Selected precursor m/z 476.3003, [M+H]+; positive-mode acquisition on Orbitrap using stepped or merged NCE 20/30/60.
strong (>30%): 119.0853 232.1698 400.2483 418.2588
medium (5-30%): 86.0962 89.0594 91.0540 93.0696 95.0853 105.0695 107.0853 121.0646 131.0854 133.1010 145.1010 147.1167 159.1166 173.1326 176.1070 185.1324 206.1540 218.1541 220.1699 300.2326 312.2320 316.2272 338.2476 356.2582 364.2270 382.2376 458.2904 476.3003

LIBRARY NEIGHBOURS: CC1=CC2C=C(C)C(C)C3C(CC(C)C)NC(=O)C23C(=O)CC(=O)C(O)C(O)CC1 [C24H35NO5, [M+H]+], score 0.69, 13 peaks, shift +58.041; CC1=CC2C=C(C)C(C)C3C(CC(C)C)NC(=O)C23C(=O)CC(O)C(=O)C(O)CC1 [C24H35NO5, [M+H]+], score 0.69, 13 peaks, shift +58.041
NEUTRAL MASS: 475.2934
FORMULA: C27H41NO6
CLASS: Macrolides and analogues
SMILES: CC1=CC2C=C(C)C(C)C3C(CC(C)C)NC(=O)C23OC(=O)CC2OC(C)(C)OC2C(O)CC1
